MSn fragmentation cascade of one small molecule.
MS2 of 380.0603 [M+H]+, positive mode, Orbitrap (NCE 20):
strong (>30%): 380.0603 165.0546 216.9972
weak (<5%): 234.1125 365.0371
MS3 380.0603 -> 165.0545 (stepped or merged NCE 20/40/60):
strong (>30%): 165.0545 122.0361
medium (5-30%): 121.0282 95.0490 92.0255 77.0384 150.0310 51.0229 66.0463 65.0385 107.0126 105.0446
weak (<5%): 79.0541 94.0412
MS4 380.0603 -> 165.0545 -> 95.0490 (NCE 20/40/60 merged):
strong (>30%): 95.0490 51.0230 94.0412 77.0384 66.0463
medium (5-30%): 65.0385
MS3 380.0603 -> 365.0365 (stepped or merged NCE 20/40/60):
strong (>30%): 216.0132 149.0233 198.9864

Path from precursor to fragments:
C16H19BrN3O3+ -(C7H10BrN3)-> C9H9O3+ -(C3H2O2)-> C6H7O+
C16H19BrN3O3+ -(CH3)-> C15H16BrN3O3+
Best-fit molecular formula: C16H18BrN3O3
Identify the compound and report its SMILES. COc1cccc(C(=O)N2CC(Cn3cc(Br)cn3)C2)c1OC
